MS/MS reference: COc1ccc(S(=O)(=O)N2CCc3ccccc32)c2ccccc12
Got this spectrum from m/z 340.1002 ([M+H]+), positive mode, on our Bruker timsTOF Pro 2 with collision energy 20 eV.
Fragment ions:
118.065 215 C8H8N+
119.073 999 C8H9N+
157.065 78 C11H9O+
173.060 82
221.027 140 C11H9O3S+
CCS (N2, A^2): 169.8
